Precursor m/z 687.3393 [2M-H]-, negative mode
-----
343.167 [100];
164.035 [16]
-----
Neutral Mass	344.1736
Formula	C19H24N2O4
Groups	amide, methoxy, benzene ring, pyridine
Smiles	COc1c(C)cc(CN(C)C(=O)Cn2c(C)cc(O)cc2=O)cc1C
Instrument	Bruker timsTOF Pro 2
Collision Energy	40 eV
Ccs	258.6
